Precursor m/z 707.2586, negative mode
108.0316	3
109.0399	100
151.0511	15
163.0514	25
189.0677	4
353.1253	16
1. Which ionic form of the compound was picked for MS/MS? [2M-H]-
2. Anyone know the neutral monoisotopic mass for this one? 354.1328
3. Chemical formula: C18H18N4O4
4. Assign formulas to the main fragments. 353.1253 C18H17N4O4-, 189.0677 C10H9N2O2-, 163.0514 C8H7N2O2-, 151.0511 C7H7N2O2-, 109.0399 C5H5N2O-
5. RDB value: 12
6. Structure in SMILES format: c1(CCCC(=O)Nc2ccncc2O)nc(-c2ccc(OC)cc2)no1
7. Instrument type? Bruker timsTOF Pro 2
8. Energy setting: 60 eV
9. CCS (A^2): 249.4
